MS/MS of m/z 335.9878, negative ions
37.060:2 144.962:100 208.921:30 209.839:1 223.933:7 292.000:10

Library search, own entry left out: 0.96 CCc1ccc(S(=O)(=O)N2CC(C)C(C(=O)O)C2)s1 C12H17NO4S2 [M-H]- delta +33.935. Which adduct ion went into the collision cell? [M-H]-. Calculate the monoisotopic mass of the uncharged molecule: 336.9942. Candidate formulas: C12H13Cl2NO4S (+2.5 ppm), C9H9FN3O6PS (+5.1 ppm), C8H8F4NO7P (-7.0 ppm), C11HF6N3O3 (+8.5 ppm); 102 CHNOPSFCl formulas within 10 ppm. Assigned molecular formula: C12H13Cl2NO4S. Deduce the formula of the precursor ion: C12H12Cl2NO4S-. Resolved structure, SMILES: O=C(O)C1CCN(S(=O)(=O)c2ccc(Cl)c(Cl)c2)CC1. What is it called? 1-(3,4-dichlorobenzenesulfonyl)piperidine-4-carboxylic acid. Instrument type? Bruker timsTOF Pro 2. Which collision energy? 40 eV. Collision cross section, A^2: 180.3.
